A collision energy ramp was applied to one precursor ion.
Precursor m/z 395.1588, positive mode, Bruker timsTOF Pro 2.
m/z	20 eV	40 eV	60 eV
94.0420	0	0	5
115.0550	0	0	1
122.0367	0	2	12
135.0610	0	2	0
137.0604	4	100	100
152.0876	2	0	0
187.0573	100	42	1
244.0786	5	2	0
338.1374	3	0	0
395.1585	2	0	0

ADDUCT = [M+H]+
FORMULA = C20H21F3N2O3
SMILES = COc1cc(CN(C)C(=O)NC2CC2c2ccc(F)cc2)ccc1OC(F)F
